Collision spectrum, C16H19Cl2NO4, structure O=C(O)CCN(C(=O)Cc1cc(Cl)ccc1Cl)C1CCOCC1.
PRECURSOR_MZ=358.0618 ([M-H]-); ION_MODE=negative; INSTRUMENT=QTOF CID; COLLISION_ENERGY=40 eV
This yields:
184.9573:0.10
172.0970:1.00
100.0767:0.06
